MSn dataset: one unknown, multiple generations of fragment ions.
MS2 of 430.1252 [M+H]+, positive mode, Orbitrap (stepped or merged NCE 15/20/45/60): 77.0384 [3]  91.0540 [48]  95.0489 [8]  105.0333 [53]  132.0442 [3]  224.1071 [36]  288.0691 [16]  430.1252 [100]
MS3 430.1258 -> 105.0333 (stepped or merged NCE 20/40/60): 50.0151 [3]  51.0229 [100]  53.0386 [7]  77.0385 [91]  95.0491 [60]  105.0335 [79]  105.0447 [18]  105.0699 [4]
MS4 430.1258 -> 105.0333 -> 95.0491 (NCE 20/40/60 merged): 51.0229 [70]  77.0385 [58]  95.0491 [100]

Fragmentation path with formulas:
C21H24N3O3S2+ -(C14H19N3O2S2)-> C7H5O+
FORMULA	C21H23N3O3S2
SMILES	CC(C)c1csc(NC(=O)c2ccc(S(=O)(=O)N(C)Cc3ccccc3)cc2)n1
